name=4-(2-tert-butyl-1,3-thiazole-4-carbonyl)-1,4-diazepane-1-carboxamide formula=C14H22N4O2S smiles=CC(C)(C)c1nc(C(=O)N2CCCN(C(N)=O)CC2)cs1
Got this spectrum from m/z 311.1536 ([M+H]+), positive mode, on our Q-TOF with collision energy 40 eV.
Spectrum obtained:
+ <5%	111.9857 [C4H2NOS+]; 186.0588; 197.0753 [C9H13N2OS+]; 268.1489 [C13H22N3OS+]; 279.1046 [C13H17N3O2S+]
++ 5-30%	225.1065 [C11H17N2OS+]; 238.0650 [C10H12N3O2S+]; 294.1282 [C14H20N3O2S+]
+++ >30%	168.0486 [C8H10NOS+]
CCS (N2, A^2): 167.2
